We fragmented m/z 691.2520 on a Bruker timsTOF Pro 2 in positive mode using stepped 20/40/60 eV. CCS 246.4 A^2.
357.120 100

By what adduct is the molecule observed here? [2M+Na]+. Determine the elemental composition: C15H18F4N2O2. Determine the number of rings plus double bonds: 6.
